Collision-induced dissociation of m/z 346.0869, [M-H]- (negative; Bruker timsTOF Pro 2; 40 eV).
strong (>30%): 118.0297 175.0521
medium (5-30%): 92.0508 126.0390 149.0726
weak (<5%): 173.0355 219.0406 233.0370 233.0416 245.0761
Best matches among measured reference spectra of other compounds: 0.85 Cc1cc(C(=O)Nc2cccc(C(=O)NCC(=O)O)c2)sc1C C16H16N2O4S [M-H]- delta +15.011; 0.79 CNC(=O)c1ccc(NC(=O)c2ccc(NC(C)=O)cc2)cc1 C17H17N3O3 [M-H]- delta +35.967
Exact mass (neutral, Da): 347.0940
Formulas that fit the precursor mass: C16H17N3O4S (+0.6 ppm), C15H15FN5O2P (-1.6 ppm), C12H21F3NO3PS (+2.9 ppm), C12H19ClN5O3P (+8.0 ppm); 85 CHNOPSFCl formulas within 10 ppm
Formula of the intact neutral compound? C16H17N3O4S
Determine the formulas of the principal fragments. 175.0521 C9H7N2O2-, 149.0726 C8H9N2O-, 126.0390 C6H8NS-, 118.0297 C7H4NO-, 92.0508 C6H6N-
Name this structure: 2-({4-[2-(propan-2-yl)-1,3-thiazole-5-amido]phenyl}formamido)acetic acid
Molecular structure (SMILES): CC(C)c1ncc(C(=O)Nc2ccc(C(=O)NCC(=O)O)cc2)s1
